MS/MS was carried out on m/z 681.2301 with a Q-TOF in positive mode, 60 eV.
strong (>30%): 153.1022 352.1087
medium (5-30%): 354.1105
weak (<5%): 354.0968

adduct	[2M+Na]+
formula	C17H19N3O2S
smiles	CC(c1cccc(S(N)(=O)=O)c1)N(C)Cc1ccccc1C#N
